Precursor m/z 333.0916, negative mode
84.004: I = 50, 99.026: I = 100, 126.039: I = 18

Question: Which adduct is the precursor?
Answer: [M-H]-
Question: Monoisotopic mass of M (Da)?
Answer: 334.0987
Question: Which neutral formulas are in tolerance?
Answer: C16H18N2O4S (+0.4 ppm), C12H22F3O3PS (+2.8 ppm), C16H18F4OS (-7.7 ppm); 85 CHNOPSFCl formulas within 10 ppm
Question: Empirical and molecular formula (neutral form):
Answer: C16H18N2O4S
Question: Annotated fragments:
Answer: 126.039 C6H8NS-; 99.026 C8H3-
Question: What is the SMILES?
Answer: COCc1cc(NC(=O)c2scnc2C(C)C)cc(C(=O)O)c1
Question: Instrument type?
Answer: Bruker timsTOF Pro 2
Question: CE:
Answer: 60 eV
Question: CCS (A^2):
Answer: 205.3
